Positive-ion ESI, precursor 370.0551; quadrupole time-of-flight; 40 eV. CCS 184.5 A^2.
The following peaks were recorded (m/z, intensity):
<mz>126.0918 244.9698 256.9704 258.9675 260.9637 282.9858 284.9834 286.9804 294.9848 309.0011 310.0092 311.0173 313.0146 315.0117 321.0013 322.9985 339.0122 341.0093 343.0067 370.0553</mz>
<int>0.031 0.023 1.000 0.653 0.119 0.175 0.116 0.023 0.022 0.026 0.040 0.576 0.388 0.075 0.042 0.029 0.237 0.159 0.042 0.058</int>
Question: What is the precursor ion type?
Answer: [M+H]+
Question: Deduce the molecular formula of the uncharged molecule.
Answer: C16H17Cl2N3OS
Question: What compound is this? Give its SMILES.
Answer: CNC(=O)C1CCN(c2nc(-c3cccc(Cl)c3Cl)cs2)CC1
Question: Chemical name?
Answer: 1-[4-(2,3-dichlorophenyl)-1,3-thiazol-2-yl]-N-methylpiperidine-4-carboxamide
